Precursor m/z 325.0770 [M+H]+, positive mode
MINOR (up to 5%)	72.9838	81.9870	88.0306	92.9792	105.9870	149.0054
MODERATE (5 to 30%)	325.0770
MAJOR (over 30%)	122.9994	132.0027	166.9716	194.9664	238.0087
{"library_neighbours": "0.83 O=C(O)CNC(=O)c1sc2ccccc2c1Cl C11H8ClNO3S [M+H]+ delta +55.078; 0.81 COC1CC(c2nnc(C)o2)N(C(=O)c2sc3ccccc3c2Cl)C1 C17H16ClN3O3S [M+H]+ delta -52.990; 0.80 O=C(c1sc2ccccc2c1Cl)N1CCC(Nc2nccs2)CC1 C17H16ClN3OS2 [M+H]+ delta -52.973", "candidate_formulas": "C14H17N2O3PS (-0.1 ppm), C15H17ClN2O2S (-0.6 ppm), C24H8N2 (+3.0 ppm), C9H12F3N6O2P (-4.4 ppm); 47 CHNOPSFCl formulas within 5 ppm", "formula": "C15H17ClN2O2S", "fragments": "238.0087 C11H9ClNOS+; 194.9664 C9H4ClOS+; 166.9716 C8H4ClS+; 132.0027 C8H4S+", "neutral_losses": "C4H9NO (morpholine) to 238.0087", "smiles": "O=C(NCCN1CCOCC1)c1sc2ccccc2c1Cl", "instrument": "Orbitrap ID-X, MSn scans merged into one pseudo-MS2", "collision_energy": "NCE 20/30/40/60 merged"}
